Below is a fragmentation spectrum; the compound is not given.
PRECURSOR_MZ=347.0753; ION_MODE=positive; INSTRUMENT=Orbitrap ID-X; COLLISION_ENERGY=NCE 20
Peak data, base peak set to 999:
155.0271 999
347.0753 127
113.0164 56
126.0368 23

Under [M+H]+, neutral M equals 347.0753 - 1.0073 = 346.0680 Da.
Q: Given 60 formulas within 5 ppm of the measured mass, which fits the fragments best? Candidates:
C11H15FN6O2S2 -0.5 ppm, 100%
C12H19N4O2PS2 -2.0 ppm, 100%
C15H20Cl2N2OS +2.0 ppm, 100%
C13H19ClN4OS2 -2.5 ppm, 100%
C14H14N6OS2 +2.8 ppm, 100%
Rather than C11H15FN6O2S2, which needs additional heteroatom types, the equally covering C14H14N6OS2 is selected (+2.8 ppm, RDBE 11).
Interpretation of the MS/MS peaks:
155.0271 C6H7N2OS+, loss of C8H8N4S
113.0164 C4H5N2S+, loss of C10H10N4OS
Fragment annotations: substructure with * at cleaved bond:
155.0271 *Cc1csc(NC(C)=O)n1
113.0164 *Cc1csc(N*)n1
Pretty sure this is N-[4-({[4-methyl-5-(pyridin-4-yl)-4H-1,2,4-triazol-3-yl]sulfanyl}methyl)-1,3-thiazol-2-yl]acetamide, C14H14N6OS2, SMILES CC(=O)Nc1nc(CSc2nnc(-c3ccncc3)n2C)cs1.
